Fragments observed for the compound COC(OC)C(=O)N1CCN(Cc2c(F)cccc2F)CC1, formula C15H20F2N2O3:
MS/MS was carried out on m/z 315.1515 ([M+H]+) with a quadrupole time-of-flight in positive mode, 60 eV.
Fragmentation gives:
75.045:11[C3H7O2+] 83.061:5[C4H7N2+] 101.021:7 107.030:5 127.037:100[C7H5F2+]
